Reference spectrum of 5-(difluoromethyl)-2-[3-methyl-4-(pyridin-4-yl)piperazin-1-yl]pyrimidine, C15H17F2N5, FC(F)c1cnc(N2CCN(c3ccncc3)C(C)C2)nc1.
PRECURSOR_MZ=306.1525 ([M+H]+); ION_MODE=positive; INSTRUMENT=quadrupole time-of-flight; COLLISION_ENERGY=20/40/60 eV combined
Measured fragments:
large (> 30 %): 306.154,212.101 | medium (5–30 %): 286.147,129.027,121.077 | small (≤ 5 %): 93.058,172.073,158.054,135.093,170.053,94.062,162.104,184.069
Ion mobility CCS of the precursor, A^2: 173.5
